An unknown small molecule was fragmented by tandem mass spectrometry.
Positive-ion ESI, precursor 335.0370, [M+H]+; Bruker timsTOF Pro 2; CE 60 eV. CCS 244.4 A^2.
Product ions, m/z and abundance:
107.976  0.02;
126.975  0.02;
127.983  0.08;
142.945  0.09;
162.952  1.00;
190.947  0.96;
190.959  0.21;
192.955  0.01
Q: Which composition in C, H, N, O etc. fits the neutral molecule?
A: C13H13Cl2FN2O3
Q: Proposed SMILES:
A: COC1CC(C(N)=O)N(C(=O)c2cc(F)c(Cl)cc2Cl)C1
Q: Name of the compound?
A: (2S,4S)-1-(2,4-dichloro-5-fluorobenzoyl)-4-methoxypyrrolidine-2-carboxamide
